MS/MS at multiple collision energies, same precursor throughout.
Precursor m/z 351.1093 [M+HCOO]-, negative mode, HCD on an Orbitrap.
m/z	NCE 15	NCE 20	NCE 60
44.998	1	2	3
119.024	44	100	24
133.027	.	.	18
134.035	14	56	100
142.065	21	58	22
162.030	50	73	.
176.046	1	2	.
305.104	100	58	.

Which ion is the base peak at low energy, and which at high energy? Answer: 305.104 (C17H13N4O2-) and 134.035 (C6H4N3O-), respectively.
Question: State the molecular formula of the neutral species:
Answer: C17H14N4O2
Question: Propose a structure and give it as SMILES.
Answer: O=c1ccc(-c2noc(CCc3c[nH]c4ccccc34)n2)c[nH]1
Question: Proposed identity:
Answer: 5-{5-[2-(1H-INDOL-3-YL)ETHYL]-1,2,4-OXADIAZOL-3-YL}-1,2-DIHYDROPYRIDIN-2-ONE
